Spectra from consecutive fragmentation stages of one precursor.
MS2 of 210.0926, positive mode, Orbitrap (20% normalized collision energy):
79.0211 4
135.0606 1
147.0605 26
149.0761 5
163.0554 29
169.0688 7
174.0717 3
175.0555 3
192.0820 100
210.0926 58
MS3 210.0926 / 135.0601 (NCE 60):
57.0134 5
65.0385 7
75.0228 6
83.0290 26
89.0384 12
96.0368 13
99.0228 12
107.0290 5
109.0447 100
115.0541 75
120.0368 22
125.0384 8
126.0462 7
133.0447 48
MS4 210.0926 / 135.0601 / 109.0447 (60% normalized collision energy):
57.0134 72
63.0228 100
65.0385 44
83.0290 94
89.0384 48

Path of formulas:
C11H13FNO2+, minus C2H5NO2 gives C9H8F+, minus C2H2 gives C7H6F+
Q: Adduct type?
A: [M+H]+
Q: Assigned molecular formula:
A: C11H12FNO2
Q: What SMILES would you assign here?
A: O=C(O)C1CNCC1c1cccc(F)c1
